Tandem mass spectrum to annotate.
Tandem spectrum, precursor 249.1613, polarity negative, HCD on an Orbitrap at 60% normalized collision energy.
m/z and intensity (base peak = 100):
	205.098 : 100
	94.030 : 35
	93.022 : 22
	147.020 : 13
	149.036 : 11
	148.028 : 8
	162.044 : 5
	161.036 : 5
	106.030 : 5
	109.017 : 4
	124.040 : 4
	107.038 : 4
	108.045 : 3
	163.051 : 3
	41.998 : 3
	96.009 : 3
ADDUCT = [M-H]-
NEUTRAL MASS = 250.1681
FRAGMENTS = 205.098 C11H13N2O2-, 162.044 C8H6N2O2-, 149.036 C7H5N2O2-, 148.028 C7H4N2O2-, 124.040 C6H6NO2-, 106.030 C6H4NO-, 94.030 C5H4NO-, 93.022 C5H3NO-
DIAGNOSTIC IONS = 41.998 = cyanate
FORMULA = C14H22N2O2
RDBE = 5
SMILES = CC(C)CN(CC(C)C)C(=O)c1cncc(O)c1
